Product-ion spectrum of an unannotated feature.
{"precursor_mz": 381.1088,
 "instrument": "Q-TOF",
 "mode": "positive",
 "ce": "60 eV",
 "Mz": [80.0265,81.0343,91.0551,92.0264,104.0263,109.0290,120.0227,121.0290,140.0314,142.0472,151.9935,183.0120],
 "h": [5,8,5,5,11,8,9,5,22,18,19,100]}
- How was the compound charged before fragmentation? [M+H]+
- What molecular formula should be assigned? C18H18F2N2O3S
- Functional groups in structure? amide; aniline nitrogen; benzene ring; pyrrolidine; aryl fluoride
- Write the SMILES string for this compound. CS(=O)(=O)c1ccccc1C(=O)NC1CCN(c2c(F)cccc2F)C1
- Name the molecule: N-[1-(2,6-difluorophenyl)pyrrolidin-3-yl]-2-methanesulfonylbenzamide
